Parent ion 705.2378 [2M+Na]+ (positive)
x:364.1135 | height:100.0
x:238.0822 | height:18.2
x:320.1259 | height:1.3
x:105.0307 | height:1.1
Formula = C17H18F3NO3
Precursor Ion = C34H36F6N2NaO6+
Groups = carboxylic acid, amide, benzene ring, pyrrolidine, trifluoromethyl
Name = 1-{3-[2-(trifluoromethyl)phenyl]pyrrolidine-1-carbonyl}cyclobutane-1-carboxylic acid
Smiles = O=C(O)C1(C(=O)N2CCC(c3ccccc3C(F)(F)F)C2)CCC1
Instrument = Bruker timsTOF Pro 2
Collision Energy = 20/40/60 eV combined
Ccs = 256.9
